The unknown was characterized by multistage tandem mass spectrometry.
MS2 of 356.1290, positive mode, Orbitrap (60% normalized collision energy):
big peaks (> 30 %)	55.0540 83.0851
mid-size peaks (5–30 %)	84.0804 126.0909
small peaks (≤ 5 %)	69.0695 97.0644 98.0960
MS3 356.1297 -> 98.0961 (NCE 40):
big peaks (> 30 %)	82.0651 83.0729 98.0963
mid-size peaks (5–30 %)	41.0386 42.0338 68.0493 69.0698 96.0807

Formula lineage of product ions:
C17H24Cl2N3O+ -(C11H12Cl2N2O)-> C6H12N+
adduct	[M+H]+
formula	C17H23Cl2N3O
smiles	CC1CCN(C(=O)N2CCN(c3cc(Cl)ccc3Cl)CC2)CC1
